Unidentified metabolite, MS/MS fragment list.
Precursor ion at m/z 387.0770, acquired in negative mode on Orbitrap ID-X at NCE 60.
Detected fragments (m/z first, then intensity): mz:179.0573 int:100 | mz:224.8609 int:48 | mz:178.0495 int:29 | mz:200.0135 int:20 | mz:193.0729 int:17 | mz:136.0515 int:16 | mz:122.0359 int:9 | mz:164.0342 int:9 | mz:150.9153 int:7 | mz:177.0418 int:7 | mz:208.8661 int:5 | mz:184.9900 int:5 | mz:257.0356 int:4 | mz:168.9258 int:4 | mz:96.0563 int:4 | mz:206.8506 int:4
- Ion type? [M-H]-
- Give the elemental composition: C17H16N4O5S
- Which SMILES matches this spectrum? Cn1c(=O)c2c(nc(S(C)(=O)=O)n2C)n(CC#Cc2cccc(O)c2)c1=O
